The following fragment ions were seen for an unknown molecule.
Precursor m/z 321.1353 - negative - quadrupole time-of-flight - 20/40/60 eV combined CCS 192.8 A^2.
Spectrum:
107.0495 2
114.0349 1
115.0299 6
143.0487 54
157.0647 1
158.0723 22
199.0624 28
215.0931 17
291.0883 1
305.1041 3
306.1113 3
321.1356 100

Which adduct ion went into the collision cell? [M-H]-. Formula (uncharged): C18H18N4O2. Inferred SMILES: COc1cccc(CN(C)C(=O)c2ccc(-c3ncn[nH]3)cc2)c1. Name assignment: N-[(3-methoxyphenyl)methyl]-N-methyl-4-(1H-1,2,4-triazol-5-yl)benzamide.
